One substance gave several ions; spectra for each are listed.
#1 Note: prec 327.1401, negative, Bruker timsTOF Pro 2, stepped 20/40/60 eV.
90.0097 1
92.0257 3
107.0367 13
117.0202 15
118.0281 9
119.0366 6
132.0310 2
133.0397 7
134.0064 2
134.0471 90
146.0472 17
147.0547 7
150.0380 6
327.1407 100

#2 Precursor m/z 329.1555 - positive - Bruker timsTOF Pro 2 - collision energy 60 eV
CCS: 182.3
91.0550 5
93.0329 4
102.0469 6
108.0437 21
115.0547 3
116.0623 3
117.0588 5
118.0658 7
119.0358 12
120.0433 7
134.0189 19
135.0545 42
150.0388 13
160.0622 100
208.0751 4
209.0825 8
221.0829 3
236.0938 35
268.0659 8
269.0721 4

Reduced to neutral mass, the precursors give 328.1474 from 327.1401 as [M-H]-; 328.1482 from 329.1555 as [M+H]+.
{"formula": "C16H20N6S", "fragments": "from the [M-H]- precursor, 147.0547 C6H5N5-; 146.0472 C6H4N5-; 134.0471 C5H4N5-; 118.0281 C5H2N4-; 117.0202 C5HN4-", "smiles": "CSc1ccc(C(CNc2ncnc3nc[nH]c23)N(C)C)cc1"}
